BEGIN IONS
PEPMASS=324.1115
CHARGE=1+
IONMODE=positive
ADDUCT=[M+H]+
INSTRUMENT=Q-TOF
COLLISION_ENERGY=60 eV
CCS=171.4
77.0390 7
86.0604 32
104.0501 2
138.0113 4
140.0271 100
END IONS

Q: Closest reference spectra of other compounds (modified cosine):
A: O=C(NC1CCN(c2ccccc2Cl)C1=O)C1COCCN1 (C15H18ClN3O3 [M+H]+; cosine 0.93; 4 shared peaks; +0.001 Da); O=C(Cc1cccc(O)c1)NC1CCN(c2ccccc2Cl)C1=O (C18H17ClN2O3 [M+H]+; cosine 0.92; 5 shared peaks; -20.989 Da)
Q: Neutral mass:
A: 323.1037
Q: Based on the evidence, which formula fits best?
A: C15H18ClN3O3
Q: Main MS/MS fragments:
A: 140.0271 C7H7ClN+, 138.0113 C7H5ClN+, 86.0604 C4H8NO+, 77.0390 C6H5+
Q: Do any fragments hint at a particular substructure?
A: 77.0390 = phenyl
Q: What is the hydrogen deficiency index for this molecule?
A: 8
Q: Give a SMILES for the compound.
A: O=C(NC1CCN(c2ccccc2Cl)C1=O)C1CNCCO1
